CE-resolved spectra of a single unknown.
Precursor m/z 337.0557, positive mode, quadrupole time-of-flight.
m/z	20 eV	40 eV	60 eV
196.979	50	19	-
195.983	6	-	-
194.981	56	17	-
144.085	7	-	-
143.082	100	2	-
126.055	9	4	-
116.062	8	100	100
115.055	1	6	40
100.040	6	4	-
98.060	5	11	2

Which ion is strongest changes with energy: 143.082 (C6H11N2O2+) at the low end, 116.062 (C9H8+) at the high end.
Precursor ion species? [M+H]+
Q: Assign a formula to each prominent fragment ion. 194.981 C9H8Br+, 143.082 C6H11N2O2+, 116.062 C9H8+, 115.055 C9H7+, 98.060 C5H8NO+
Chemical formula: C15H17BrN2O2
SMILES: c12c(Br)cccc1C(NC(=O)C1CC(=O)N(C)C1)CC2
Compound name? N-(4-bromo-2,3-dihydro-1H-inden-1-yl)-1-methyl-5-oxopyrrolidine-3-carboxamide
